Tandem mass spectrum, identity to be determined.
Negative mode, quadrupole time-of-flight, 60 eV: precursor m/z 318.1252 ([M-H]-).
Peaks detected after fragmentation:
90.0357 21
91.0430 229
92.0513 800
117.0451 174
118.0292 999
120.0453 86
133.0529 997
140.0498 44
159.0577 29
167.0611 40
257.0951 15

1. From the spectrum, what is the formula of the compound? C19H17N3O2
2. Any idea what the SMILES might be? CC(=O)Nc1ccc(C(=O)NCc2nccc3ccccc23)cc1
